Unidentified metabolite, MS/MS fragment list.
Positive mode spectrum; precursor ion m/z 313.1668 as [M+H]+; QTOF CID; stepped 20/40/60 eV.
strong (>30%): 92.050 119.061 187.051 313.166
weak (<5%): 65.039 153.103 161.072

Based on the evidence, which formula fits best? C17H20N4O2. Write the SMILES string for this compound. Cc1ccc2ncc(C(=O)N3CCC4CCC(C3)N4)c(=O)n2c1.
